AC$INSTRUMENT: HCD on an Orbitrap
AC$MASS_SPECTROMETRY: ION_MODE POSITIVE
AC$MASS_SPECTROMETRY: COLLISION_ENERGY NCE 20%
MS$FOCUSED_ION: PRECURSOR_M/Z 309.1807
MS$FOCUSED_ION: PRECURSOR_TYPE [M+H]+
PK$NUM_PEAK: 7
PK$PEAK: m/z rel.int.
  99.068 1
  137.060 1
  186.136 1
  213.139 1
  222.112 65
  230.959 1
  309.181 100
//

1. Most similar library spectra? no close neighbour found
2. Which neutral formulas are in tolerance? C16H24N2O4 (-0.6 ppm), C10H25N6O3P (+2.8 ppm), C9H24N8O2S (-2.8 ppm), C17H25FN2S (+3.8 ppm), C17H20N6 (-4.9 ppm); 11 CHNOPSFCl formulas within 5 ppm
3. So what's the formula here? C16H24N2O4
4. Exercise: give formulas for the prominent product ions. 222.112 C12H16NO3+
5. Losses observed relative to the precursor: C4H9NO (morpholine) to 222.112
6. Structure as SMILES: COc1ccc(OCC(=O)NCCCN2CCOCC2)cc1
